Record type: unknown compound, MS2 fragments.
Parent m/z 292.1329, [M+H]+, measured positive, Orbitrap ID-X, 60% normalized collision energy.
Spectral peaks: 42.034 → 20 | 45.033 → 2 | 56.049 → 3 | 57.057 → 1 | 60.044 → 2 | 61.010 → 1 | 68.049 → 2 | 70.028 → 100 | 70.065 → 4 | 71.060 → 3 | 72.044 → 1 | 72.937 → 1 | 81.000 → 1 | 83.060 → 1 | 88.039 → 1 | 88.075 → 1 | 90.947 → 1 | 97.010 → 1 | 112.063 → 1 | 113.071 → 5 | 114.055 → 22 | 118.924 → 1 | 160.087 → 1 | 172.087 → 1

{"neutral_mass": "291.1253", "precursor_ion": "C11H22N3O4S+", "fragments": "114.055 C5H8NO2+, 70.028 C3H4NO+, 42.034 C2H4N+", "formula": "C11H21N3O4S", "groups": "sulfonamide, urea, piperazine, morpholine", "smiles": "CCS(=O)(=O)N1CCN(C(=O)N2CCOCC2)CC1", "name": "4-[4-(ethanesulfonyl)piperazine-1-carbonyl]morpholine"}
